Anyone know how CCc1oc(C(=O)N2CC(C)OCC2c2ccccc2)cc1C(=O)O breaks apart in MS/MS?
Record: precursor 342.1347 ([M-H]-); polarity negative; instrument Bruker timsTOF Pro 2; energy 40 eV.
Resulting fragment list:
78.0112: 10 / 93.0346: 40 / 111.0454: 52 / 119.0506: 10 / 130.0664: 24 / 132.0819: 100 / 139.0403: 67 / 142.0659: 8 / 146.0980: 8 / 158.0613: 10 / 169.1028: 5 / 172.0404: 8 / 173.0483: 6 / 211.0999: 8 / 225.0927: 5 / 236.1083: 6
